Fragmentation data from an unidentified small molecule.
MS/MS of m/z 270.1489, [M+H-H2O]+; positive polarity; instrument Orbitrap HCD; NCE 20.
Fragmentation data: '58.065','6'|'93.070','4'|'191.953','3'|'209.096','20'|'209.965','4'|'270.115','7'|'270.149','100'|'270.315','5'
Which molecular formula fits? C17H21NO3. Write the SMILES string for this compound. COc1ccc2c3c1OC1CC(O)C=CC31CCN(C)C2. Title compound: galanthamine. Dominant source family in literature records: Amaryllidaceae.
